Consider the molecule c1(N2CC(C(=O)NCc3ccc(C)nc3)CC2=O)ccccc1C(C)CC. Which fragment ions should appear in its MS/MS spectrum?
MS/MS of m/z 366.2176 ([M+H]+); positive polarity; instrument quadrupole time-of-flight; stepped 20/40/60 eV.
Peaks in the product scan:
77.0390   71; 79.0545   55; 106.0658   788; 120.0813   56; 121.0765   24; 123.0927   31; 132.0817   219; 147.1050   116; 160.0767   31; 162.1286   215; 177.1034   449; 205.0980   213; 310.1556   234; 366.2188   1000
